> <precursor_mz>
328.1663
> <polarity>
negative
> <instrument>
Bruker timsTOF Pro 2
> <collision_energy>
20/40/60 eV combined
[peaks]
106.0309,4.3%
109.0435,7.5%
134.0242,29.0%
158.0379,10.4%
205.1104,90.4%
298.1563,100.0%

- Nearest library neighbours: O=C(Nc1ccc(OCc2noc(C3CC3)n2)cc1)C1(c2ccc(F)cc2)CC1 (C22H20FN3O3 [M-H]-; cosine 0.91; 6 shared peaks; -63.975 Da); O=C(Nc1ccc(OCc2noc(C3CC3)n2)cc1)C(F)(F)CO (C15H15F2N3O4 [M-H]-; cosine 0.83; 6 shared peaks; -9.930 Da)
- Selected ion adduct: [M-H]-
- State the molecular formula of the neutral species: C18H23N3O3
- How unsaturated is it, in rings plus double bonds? 9
- Propose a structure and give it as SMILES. CC(C)(C)CC(=O)Nc1ccc(OCc2noc(C3CC3)n2)cc1
